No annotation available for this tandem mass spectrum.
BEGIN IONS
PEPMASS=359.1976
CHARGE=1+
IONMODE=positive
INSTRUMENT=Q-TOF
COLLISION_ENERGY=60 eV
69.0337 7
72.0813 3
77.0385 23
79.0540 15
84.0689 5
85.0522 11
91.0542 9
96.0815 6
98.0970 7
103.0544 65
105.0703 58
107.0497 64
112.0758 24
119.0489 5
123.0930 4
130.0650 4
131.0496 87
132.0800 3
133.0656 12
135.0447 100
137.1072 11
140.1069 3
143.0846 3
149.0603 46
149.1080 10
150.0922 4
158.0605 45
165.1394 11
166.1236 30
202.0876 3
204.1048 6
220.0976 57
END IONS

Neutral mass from [M+H]+: 359.1976 - 1.0073 = 358.1903 Da.
Formula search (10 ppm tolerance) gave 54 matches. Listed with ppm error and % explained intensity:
C13H26N8O2S +1.1 ppm, 93%
C20H26N2O4 +3.0 ppm, 98%
C14H27N6O3P +5.9 ppm, 93%
C15H24F2N6O2 -7.1 ppm, 93%
Assigned: C20H26N2O4; ppm error +3.0; rings + double bonds 9.
Assigned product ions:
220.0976 C12H14NO3+, loss of C8H13NO
166.1236 C10H16NO+, loss of C10H11NO3
158.0605 C10H8NO+, loss of C10H19NO3
149.0603 C9H9O2+, loss of C11H18N2O2
135.0447 C8H7O2+, loss of C12H20N2O2
131.0496 C9H7O+, loss of C11H20N2O3
107.0497 C7H7O+, loss of C13H20N2O3
105.0703 C8H9+, loss of C12H18N2O4
103.0544 C8H7+, loss of C12H20N2O4
Output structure CC1(C)CN(C(=O)C2CC2)CCN1C(=O)CCc1ccc(C(=O)O)cc1, formula C20H26N2O4.
